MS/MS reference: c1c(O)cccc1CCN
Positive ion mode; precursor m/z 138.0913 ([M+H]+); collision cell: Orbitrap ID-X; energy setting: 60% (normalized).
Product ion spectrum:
95.049 <1.000>(C6H7O+) 91.054 <0.453>(C7H7+) 77.038 <0.444>(C6H5+) 103.054 <0.439>(C8H7+) 93.070 <0.088>(C7H9+) 51.023 <0.084> 53.039 <0.081> 65.038 <0.060>(C5H5+) 121.065 <0.048>(C8H9O+) 102.046 <0.035>(C8H6+) 94.041 <0.021>(C6H6O+)
